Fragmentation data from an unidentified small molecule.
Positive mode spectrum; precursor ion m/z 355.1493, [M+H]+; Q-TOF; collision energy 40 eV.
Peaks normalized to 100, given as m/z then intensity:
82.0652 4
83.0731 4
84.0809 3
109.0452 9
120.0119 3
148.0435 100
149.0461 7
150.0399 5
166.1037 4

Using [M+H]+, the arithmetic 355.1493 - 1.0073 gives 354.1420 Da for M.
Formula: C17H23FN2O3S, +1.9 ppm, RDBE 7 (one of 77 candidates at 10 ppm).
My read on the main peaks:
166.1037 C10H13FN+, loss of C7H11NO3S
148.0435 C5H10NO2S+, loss of C12H14FNO
109.0452 C7H6F+, loss of C10H18N2O3S; fluorobenzyl
83.0731 C5H9N+, loss of C12H15FNO3S
82.0652 C5H8N+, loss of C12H16FNO3S
Conclusion: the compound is O=C(CC1CS(=O)(=O)CCN1C)N(Cc1ccccc1F)C1CC1, formula C17H23FN2O3S.
